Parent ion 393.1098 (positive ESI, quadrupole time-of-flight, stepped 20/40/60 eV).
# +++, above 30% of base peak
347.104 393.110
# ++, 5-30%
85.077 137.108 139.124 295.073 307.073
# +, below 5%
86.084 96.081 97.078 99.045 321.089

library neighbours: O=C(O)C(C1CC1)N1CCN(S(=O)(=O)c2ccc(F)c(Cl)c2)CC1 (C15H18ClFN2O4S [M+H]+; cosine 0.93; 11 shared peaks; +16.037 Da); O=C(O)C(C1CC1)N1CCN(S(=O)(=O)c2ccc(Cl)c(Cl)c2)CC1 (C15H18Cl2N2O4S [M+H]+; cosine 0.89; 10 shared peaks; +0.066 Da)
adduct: [M+H]+
neutral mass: 392.1018
candidate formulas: C16H19F3N2O4S (+1.9 ppm), C11H26ClN4O5PS (-6.3 ppm), C14H25Cl2F2N2O2P (+6.8 ppm), C20H22Cl2N2O2 (-8.4 ppm), C12H21ClF3N4O3P (+8.5 ppm); 183 CHNOPSFCl formulas within 10 ppm
formula: C16H19F3N2O4S
smiles: O=C(O)C(C1CC1)N1CCN(S(=O)(=O)c2cccc(C(F)(F)F)c2)CC1
